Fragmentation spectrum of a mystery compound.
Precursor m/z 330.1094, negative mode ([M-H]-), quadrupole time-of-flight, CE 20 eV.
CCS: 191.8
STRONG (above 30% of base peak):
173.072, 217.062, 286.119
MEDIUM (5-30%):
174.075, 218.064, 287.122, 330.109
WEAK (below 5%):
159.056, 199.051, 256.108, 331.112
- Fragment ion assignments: 286.119 C15H16N3O3-, 173.072 C10H9N2O-, 159.056 C9H7N2O-
- Empirical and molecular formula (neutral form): C16H17N3O5
- What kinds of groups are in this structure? carboxylic acid, amide, benzene ring, morpholine, pyrimidine
- 2D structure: Cc1cccc2c(=O)n(CC(=O)N3CCOCC3C(=O)O)cnc12
